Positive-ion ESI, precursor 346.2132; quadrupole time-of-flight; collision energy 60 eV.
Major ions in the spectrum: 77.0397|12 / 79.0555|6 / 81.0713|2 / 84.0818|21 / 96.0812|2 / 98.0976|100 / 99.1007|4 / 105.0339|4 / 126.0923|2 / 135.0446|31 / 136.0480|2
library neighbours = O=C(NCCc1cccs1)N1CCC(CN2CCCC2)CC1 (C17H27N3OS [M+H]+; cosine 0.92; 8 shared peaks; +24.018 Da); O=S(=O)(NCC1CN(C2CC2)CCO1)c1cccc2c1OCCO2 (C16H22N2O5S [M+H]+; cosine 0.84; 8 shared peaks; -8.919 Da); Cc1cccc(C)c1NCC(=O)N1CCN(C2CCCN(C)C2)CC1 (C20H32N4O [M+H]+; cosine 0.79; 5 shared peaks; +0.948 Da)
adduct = [M+H]+
formula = C19H27N3O3
smiles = O=C(NCc1cccc2c1OCO2)N1CCC(CN2CCCC2)CC1
name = N-[(1,3-dioxaindan-4-yl)methyl]-4-[(pyrrolidin-1-yl)methyl]piperidine-1-carboxamide
